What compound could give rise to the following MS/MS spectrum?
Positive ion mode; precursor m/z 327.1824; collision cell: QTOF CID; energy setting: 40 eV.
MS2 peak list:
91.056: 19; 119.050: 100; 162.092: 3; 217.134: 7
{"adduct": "[M+H]+", "formula": "C18H22N4O2", "smiles": "Cc1ccc(C(=O)N2CCN(Cc3nc(C4CC4)no3)CC2)cc1"}
